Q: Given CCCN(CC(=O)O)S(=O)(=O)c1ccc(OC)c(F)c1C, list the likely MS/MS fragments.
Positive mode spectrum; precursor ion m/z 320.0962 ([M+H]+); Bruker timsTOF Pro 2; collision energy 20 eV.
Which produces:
> 30 %: [72.081 [C4H10N+] 139.055 [C8H8FO+] 203.018 [C8H8FO3S+]]
5–30 %: [155.049 155.052 167.058 274.088 276.089]
≤ 5 %: [70.063 141.074 167.063 168.069]
